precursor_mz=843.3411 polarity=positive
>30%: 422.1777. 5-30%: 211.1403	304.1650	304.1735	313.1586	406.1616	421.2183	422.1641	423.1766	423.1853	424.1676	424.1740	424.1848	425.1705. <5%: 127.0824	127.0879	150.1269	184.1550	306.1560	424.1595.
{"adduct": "[2M+H]+", "formula": "C20H25ClFN5O2", "fragments": "150.1269 C10H16N+", "smiles": "Cc1c(C(=O)N2CCC(C3OCCCC3N)CC2)nnn1-c1ccc(F)c(Cl)c1", "instrument": "Bruker timsTOF Pro 2", "collision_energy": "40 eV", "ccs": "283.7"}
